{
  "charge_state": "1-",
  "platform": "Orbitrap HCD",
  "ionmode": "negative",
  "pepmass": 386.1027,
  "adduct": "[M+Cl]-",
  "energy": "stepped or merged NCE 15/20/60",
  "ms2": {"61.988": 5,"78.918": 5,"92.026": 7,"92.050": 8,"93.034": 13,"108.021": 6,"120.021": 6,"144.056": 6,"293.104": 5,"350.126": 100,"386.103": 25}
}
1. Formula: C18H17N5O3
2. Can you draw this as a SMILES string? C(=O)(NCc1ccnc(-n2ccnc2)c1)c1ccc(OCC(N)=O)cc1
